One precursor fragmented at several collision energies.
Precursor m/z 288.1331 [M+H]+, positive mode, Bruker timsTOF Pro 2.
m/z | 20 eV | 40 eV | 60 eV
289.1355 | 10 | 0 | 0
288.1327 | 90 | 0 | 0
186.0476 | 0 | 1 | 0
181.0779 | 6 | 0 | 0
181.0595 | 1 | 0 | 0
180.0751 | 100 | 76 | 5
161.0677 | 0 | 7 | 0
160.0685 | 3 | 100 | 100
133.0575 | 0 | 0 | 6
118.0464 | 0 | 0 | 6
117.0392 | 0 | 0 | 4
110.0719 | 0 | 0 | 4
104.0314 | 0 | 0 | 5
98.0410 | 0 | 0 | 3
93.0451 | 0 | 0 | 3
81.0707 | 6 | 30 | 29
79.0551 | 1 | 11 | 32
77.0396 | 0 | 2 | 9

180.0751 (C6H9F3N3+) rules the low-energy spectrum, and 160.0685 (C6H8F2N3+) rules the high-energy one.
Question: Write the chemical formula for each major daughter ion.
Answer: 180.0751 C6H9F3N3+, 160.0685 C6H8F2N3+, 81.0707 C6H9+
Question: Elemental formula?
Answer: C13H16F3N3O
Question: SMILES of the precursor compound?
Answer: Cc1c(C(F)(F)F)nn(C)c1NC(=O)C1CC=CCC1
